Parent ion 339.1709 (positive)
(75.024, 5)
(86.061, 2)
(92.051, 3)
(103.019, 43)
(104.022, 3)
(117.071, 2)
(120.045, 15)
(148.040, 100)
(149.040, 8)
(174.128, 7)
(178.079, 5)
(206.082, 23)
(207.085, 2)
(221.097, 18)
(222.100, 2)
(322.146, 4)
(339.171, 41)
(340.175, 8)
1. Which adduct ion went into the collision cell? [M+H]+
2. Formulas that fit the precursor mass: C12H24ClFN6O2 (+0.9 ppm), C20H22N2O3 (+1.7 ppm), C12H26N4O5S (+3.6 ppm); 44 CHNOPSFCl formulas within 10 ppm
3. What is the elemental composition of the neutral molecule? C20H22N2O3
4. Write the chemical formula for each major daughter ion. 221.097 C16H13O+; 206.082 C11H12NO3+; 148.040 C8H6NO2+; 120.045 C7H6NO+; 103.019 C7H3O+
5. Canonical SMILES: Cc1ccccc1C1CN(C(=O)c2ccc(C(N)=O)cc2)C(C)CO1
6. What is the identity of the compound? 4-[5-methyl-2-(2-methylphenyl)morpholine-4-carbonyl]benzamide
7. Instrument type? Bruker timsTOF Pro 2
8. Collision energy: stepped 20/40/60 eV
9. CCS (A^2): 178.1
